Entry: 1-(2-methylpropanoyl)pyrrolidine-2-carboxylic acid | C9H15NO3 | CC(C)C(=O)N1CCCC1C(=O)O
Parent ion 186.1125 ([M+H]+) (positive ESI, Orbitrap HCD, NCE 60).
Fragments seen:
**LARGE (above 30% of base peak)** 70.065 [C4H8N+]
**MEDIUM (5-30%)** 41.038 [C3H5+]	43.054 [C3H7+]
